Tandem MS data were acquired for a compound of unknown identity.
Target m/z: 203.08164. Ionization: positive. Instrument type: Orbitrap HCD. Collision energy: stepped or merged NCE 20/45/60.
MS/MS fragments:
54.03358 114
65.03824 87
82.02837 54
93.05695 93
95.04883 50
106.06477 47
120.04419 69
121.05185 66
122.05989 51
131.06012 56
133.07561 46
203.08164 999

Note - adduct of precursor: [M+H-H2O]+. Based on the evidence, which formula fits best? C11H12N2O3. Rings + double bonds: 7. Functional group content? carboxylic acid. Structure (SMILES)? Cc1cc(-n2c(C)cc(C(=O)O)c2C)no1.
